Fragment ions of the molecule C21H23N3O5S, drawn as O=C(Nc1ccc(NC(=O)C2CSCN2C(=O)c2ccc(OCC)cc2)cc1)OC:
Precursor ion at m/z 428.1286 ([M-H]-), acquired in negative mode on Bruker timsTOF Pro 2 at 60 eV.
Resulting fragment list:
High [30-100%]: m/z 84.976	106.054	120.021	106.042	146.024	251.046
Mid [5-30%]: m/z 165.067	175.026	160.040	283.072	151.994	219.023	92.027	133.040	159.019
Low [0-5%]: m/z 181.030	133.043	253.058	281.095	159.059
Collision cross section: 210.6
